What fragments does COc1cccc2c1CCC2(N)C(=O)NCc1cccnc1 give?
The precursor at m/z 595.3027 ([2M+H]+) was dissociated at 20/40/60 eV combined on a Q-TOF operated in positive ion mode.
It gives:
strong (>30%): 281.130 [C17H17N2O2+] 298.156 [C17H20N3O2+]
medium (5-30%): 135.055 [C7H7N2O+] 147.080 [C10H11O+] 253.133 [C16H17N2O+]
weak (<5%): 109.077 [C6H9N2+] 145.064 [C10H9O+] 173.059 [C11H9O2+] 263.119 [C17H15N2O+]
CCS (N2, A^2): 234.3
